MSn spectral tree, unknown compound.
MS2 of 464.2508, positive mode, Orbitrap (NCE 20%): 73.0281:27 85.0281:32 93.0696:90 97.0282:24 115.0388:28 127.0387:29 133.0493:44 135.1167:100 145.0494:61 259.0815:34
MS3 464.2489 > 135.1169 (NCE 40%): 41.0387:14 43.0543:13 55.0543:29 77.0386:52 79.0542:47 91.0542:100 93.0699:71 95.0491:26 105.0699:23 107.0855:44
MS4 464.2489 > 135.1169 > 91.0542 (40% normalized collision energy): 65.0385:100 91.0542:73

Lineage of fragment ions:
C21H38NO10+ -(C11H23NO10)-> C10H15+ -(C3H8)-> C7H7+
{"adduct": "[M+NH4]+", "formula": "C21H34O10", "class": "Prenol lipids / Terpene glycosides", "name": "[(1S,5R)-6,6-Dimethylbicyclo[3.1.1]hept-2-en-2-yl]methyl 6-O-alpha-L-arabinopyranosyl-beta-D-glucopyranoside", "smiles": "CC1(C)C2CC=C(COC3OC(COC4OCC(O)C(O)C4O)C(O)C(O)C3O)C1C2"}
